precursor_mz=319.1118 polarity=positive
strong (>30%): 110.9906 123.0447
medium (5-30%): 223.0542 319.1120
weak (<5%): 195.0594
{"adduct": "[M+H]+", "candidate_formulas": "C16H18N2O3S (+2.2 ppm), C12H18N2O8 (-5.6 ppm), C13H16F2N2O5 (+5.6 ppm), C8H14F4N6O3 (-5.7 ppm), C11H24FO5PS (-6.6 ppm); 66 CHNOPSFCl formulas within 10 ppm", "formula": "C16H18N2O3S", "precursor_ion": "C16H19N2O3S+", "smiles": "Cc1cc(C)c(C(=O)N2CCN(C(=O)c3ccsc3)CC2)o1", "instrument": "Bruker timsTOF Pro 2", "collision_energy": "20 eV", "ccs": "173.4"}
